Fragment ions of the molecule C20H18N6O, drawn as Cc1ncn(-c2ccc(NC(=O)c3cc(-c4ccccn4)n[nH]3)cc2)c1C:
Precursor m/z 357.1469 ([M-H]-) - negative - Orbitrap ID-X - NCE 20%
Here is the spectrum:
strong (>30%): 357.147
medium (5-30%): 41.998
weak (<5%): 210.103 144.056
